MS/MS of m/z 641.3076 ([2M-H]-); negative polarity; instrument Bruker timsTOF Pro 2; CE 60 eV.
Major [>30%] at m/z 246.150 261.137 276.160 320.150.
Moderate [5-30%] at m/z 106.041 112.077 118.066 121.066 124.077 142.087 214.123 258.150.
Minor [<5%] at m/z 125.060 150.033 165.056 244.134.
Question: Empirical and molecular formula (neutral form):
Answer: C17H23NO5
Question: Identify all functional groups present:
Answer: carboxylic acid; amide; methoxy; benzene ring
Question: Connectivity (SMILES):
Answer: COc1cc(C(=O)O)ccc1CCNC(=O)C1CCOC(C)C1
